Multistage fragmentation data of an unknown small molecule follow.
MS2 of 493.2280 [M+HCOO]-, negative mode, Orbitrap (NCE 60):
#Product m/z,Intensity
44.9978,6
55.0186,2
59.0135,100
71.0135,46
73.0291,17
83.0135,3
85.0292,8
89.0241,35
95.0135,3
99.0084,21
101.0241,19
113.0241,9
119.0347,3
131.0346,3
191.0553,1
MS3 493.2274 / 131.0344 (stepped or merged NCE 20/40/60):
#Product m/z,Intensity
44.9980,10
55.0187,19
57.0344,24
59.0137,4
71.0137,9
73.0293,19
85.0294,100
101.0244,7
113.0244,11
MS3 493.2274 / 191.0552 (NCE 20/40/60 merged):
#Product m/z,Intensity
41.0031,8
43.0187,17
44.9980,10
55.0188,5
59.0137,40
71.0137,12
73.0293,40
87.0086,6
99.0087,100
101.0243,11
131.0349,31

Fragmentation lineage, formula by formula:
C22H37O12-, minus C17H30O8 gives C5H7O4-
C22H37O12-, minus C15H26O6 gives C7H11O6-
1. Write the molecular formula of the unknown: C21H36O10
2. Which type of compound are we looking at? Prenol lipids / Terpene glycosides
3. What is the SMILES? CC(C)=CCCC(C)=CCOC1OC(COC2OCC(O)(CO)C2O)C(O)C(O)C1O
